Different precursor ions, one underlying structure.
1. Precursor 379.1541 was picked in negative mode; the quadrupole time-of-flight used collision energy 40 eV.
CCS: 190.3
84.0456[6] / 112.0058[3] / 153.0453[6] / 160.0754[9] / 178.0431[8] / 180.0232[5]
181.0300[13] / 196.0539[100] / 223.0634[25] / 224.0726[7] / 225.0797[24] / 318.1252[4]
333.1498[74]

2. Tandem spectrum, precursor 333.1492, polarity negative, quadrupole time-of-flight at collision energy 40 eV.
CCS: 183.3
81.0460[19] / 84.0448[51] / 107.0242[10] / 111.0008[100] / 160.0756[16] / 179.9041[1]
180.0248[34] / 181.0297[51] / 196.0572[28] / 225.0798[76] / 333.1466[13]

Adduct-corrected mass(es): 334.1559 from 379.1541 as [M+HCOO]-, 334.1565 from 333.1492 as [M-H]-.
FORMULA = C17H23ClN4O
FRAGMENTS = from the [M+HCOO]- precursor, 333.1498 C17H22ClN4O-, 225.0797 C11H14ClN2O-, 196.0539 C10H11ClNO-, 178.0431 C10H9ClN-, 160.0754 C10H10NO-
SMILES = CCn1nccc1CN(C)CC(=O)NC(C)c1ccc(Cl)cc1
